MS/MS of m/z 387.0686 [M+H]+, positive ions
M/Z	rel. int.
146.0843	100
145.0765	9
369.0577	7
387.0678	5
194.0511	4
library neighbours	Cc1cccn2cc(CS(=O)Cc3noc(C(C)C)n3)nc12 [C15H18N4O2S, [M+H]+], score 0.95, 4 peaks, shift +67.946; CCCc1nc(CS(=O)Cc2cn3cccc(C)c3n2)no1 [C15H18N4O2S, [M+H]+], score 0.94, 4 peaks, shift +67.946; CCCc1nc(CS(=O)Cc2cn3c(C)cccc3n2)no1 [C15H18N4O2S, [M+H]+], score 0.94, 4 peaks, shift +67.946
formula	C18H15ClN4O2S
smiles	Cc1cccn2cc(CS(=O)Cc3noc(-c4ccc(Cl)cc4)n3)nc12
instrument	Bruker timsTOF Pro 2
collision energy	20 eV
ccs	184.3
